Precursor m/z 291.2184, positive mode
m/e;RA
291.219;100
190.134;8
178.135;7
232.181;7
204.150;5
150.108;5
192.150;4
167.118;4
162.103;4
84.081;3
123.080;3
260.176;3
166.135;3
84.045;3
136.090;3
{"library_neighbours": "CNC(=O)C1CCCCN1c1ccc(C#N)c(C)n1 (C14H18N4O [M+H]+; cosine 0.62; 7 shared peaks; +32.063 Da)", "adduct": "[M+H]+", "neutral_mass": "290.2107", "candidate_formulas": "C16H26N4O (+1.6 ppm), C14H31N2O2P (-4.1 ppm), C15H30O5 (+6.2 ppm); 7 CHNOPSFCl formulas within 10 ppm", "formula": "C16H26N4O", "fragments": "232.181 C14H22N3+, 204.150 C12H18N3+, 192.150 C11H18N3+, 190.134 C11H16N3+, 178.135 C10H16N3+, 162.103 C9H12N3+, 84.081 C5H10N+", "groups": "amide; piperidine; pyrimidine", "name": "1-(2-butyl-6-methylpyrimidin-4-yl)-N-methylpiperidine-3-carboxamide", "smiles": "CCCCc1nc(C)cc(N2CCCC(C(=O)NC)C2)n1", "instrument": "Bruker timsTOF Pro 2", "collision_energy": "stepped 20/40/60 eV", "ccs": "174.2"}
